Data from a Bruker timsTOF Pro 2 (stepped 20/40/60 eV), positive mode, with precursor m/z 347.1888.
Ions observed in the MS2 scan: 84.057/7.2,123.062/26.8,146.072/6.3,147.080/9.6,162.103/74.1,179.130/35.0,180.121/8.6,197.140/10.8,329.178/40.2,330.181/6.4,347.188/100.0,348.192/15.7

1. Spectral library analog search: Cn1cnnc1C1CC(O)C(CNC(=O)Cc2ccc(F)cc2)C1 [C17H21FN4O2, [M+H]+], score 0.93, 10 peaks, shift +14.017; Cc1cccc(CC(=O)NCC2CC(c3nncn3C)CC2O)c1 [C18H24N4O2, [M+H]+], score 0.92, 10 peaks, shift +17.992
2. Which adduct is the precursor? [M+H]+
3. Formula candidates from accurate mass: C15H24F2N4O3 (-0.4 ppm), C18H23FN4O2 (+2.9 ppm), C21H22N4O (+6.2 ppm); 42 CHNOPSFCl formulas within 10 ppm
4. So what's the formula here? C18H23FN4O2
5. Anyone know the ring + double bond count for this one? 9
6. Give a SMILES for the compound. Cc1ccc(F)c(CC(=O)NCC2CC(c3nncn3C)CC2O)c1
